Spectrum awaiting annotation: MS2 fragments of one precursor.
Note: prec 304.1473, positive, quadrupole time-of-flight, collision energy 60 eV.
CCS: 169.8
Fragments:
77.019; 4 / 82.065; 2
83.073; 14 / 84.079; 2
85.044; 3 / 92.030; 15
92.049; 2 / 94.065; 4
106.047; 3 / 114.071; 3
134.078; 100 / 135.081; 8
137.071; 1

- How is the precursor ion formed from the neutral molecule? [M+H]+
- Note: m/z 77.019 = C3H3F2+
- From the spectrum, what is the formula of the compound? C13H19F2N3O3
- Rings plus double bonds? 5
- Identify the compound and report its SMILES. COC1(c2nnc(CN3CCCC3C(F)F)o2)CCOC1
